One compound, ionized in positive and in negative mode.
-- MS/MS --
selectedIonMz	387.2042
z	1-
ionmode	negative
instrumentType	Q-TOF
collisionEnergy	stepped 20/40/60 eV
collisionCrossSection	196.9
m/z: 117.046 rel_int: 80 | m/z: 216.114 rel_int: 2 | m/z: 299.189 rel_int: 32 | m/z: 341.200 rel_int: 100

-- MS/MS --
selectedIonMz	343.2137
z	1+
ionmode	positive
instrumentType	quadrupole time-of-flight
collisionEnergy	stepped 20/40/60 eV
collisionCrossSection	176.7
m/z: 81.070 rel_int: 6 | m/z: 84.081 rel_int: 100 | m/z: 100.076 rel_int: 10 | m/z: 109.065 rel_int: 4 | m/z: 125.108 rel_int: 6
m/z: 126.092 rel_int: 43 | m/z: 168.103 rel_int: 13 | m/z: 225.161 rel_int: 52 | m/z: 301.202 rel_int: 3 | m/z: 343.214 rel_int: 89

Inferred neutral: 342.2060 from 387.2042 as [M+HCOO]-, 342.2064 from 343.2137 as [M+H]+
Question: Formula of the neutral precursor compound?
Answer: C19H26N4O2
Question: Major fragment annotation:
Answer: from the [M+H]+ precursor, 225.161 C12H21N2O2+, 168.103 C9H14NO2+, 126.092 C7H12NO+, 100.076 C5H10NO+, 84.081 C5H10N+
Question: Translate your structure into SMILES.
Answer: CC(=O)N1CCCCC1CC(=O)NCCCn1cnc2ccccc21
